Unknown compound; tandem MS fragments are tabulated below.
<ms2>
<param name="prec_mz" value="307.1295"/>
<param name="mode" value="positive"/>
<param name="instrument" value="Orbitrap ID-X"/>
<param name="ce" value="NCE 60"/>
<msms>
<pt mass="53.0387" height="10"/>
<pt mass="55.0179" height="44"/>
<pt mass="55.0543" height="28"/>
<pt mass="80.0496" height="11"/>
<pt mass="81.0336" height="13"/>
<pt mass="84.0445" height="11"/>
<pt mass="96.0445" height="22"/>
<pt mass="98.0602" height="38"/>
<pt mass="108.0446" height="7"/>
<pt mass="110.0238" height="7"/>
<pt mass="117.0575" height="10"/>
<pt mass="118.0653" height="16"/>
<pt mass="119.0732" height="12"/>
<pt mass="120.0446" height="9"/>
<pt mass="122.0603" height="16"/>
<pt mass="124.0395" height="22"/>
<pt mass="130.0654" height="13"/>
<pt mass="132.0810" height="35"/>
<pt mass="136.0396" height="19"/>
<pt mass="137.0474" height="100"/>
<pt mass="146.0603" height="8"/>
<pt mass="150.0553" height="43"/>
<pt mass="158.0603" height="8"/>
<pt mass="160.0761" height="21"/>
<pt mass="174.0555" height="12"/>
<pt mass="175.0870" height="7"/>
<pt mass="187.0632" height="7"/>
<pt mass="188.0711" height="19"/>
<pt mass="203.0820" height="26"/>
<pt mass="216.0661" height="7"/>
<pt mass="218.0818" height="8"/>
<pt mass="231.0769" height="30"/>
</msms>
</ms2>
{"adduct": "[M+H]+", "formula": "C15H18N2O5", "smiles": "CCOC(=O)NCC1CC(=O)N(c2ccc3c(c2)OCO3)C1"}
